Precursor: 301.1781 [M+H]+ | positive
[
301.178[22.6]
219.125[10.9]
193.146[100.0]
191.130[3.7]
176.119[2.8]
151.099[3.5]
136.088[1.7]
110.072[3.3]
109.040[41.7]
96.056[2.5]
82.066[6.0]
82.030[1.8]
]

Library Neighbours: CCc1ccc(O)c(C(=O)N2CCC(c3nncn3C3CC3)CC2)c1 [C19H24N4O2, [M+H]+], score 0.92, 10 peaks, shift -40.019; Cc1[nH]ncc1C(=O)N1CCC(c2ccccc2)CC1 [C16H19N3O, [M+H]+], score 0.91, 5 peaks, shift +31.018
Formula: C15H20N6O
Fragments: 219.125 C11H15N4O+; 193.146 C10H17N4+; 191.130 C10H15N4+; 151.099 C7H11N4+; 110.072 C5H8N3+; 109.040 C5H5N2O+; 82.066 C5H8N+
Smiles: n1ncn(C2CC2)c1C1CCN(C(=O)c2cn[nH]c2C)CC1
Instrument: Bruker timsTOF Pro 2
Collision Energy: stepped 20/40/60 eV
Ccs: 170.0
